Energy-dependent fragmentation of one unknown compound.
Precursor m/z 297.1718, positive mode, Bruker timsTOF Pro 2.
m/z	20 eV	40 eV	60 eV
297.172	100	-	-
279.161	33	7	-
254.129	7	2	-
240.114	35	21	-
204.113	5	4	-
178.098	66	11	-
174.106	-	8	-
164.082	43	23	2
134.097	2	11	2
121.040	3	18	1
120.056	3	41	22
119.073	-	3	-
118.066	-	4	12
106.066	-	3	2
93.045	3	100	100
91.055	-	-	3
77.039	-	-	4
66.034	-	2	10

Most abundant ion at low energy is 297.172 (C17H21N4O+); at high energy it is 93.045 (C5H5N2+).
{"adduct": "[M+H]+", "fragments": "279.161 C17H19N4+; 240.114 C14H14N3O+; 178.098 C9H12N3O+; 164.082 C8H10N3O+; 134.097 C9H12N+; 121.040 C6H5N2O+; 120.056 C6H6N3+; 118.066 C8H8N+", "formula": "C17H20N4O", "smiles": "CC1CN(c2ccccc2)CCN1C(=O)c1cc(N)ccn1"}
